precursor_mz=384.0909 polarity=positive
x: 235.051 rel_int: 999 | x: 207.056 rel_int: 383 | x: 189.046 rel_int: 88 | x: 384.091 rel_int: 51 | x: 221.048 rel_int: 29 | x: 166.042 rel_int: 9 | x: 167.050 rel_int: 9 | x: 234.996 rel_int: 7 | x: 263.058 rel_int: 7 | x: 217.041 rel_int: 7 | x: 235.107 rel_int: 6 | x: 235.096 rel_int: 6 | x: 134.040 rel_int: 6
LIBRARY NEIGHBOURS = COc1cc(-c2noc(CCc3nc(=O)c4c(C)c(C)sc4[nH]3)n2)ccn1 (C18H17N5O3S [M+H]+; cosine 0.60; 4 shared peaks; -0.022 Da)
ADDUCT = [M+H]+
FORMULA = C20H15ClFN3O2
FRAGMENTS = 189.046 C10H6FN2O+
GROUPS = amide; benzene ring; aryl fluoride; aryl chloride
SMILES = c1cc2c(cc1Cl)CCCN2C(=O)c1nn(-c2ccc(F)cc2)ccc1=O
INSTRUMENT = Orbitrap ID-X
COLLISION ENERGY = NCE 30%
